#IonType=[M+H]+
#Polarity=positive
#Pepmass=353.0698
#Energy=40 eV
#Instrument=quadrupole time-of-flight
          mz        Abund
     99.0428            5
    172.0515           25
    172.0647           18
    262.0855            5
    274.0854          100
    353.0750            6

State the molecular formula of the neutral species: C17H12N4O3S. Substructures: benzene ring. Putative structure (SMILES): c12cc(-c3noc(-c4ccc(S(C)(=O)=O)cc4)n3)ccc1nccn2. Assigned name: 6-[5-(4-methanesulfonylphenyl)-1,2,4-oxadiazol-3-yl]quinoxaline.
